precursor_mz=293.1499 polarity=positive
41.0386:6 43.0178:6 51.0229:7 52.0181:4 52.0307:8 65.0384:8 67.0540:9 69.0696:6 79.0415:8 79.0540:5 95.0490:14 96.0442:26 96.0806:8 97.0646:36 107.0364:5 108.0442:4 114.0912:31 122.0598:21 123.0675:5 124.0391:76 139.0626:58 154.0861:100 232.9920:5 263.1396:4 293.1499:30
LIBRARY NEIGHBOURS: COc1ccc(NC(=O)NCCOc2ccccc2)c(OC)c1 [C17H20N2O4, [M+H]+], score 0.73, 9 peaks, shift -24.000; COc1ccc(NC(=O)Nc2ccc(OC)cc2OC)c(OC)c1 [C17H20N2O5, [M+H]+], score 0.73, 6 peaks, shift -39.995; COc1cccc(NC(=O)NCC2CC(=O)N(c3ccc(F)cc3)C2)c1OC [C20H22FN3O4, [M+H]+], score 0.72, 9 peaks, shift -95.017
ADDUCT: [M+H-H2O]+
CANDIDATE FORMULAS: C11H18F4N6 (+0.9 ppm), C15H22N2O5 (+1.0 ppm), C8H19F5N6O (-2.8 ppm), C18H21F3O (-4.1 ppm), C8H20ClFN10 (-4.2 ppm); 17 CHNOPSFCl formulas within 5 ppm
FORMULA: C15H22N2O5
RDBE: 6
SMILES: c1(OC)cc(OC)ccc1NC(=O)NCC1(O)CCOCC1
INSTRUMENT: Orbitrap ID-X, MSn scans merged into one pseudo-MS2
COLLISION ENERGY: NCE 20/30/40/60 merged
